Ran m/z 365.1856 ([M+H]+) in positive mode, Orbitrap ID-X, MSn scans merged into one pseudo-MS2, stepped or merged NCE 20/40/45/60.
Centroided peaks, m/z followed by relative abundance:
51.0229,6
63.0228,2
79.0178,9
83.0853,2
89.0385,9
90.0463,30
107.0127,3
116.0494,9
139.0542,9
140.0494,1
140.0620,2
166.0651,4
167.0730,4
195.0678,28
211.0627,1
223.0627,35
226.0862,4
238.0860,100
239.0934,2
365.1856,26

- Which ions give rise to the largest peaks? 238.0860 C15H12NO2+; 223.0627 C14H9NO2+; 195.0678 C13H9NO+; 116.0494 C8H6N+; 90.0463 C7H6+
- Provide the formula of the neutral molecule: C22H24N2O3
- What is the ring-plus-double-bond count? 12
- Connectivity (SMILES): o1c(-c2ccc(CNC(=O)C3CCCCC3)cc2)nc2cc(OC)ccc12
